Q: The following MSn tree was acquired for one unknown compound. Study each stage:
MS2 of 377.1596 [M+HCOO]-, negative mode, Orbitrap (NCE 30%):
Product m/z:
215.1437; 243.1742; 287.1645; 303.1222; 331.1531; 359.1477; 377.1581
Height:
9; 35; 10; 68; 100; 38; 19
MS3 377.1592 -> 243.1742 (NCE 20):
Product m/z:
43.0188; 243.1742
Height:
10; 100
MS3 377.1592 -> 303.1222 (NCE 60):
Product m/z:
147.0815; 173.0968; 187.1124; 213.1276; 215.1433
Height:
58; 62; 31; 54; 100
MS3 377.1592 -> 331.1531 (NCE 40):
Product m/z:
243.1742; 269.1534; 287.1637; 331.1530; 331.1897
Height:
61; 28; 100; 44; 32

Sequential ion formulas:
C20H25O7- -(C3H2O6)-> C17H23O-
C20H25O7- -(C3H6O2)-> C17H19O5-
C20H25O7- -(CH2O2)-> C19H23O5-
Question: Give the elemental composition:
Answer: C19H24O5
Question: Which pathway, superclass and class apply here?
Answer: Terpenoids > Diterpenoids > Gibberellins
Question: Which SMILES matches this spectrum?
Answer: C=C1CC23CC1CCC2C12OC(=O)C(C)(CCC1O)C2C3C(=O)O
Question: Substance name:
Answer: Gibberellin A61
Question: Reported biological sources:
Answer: Prunus persica, Eriobotrya japonica
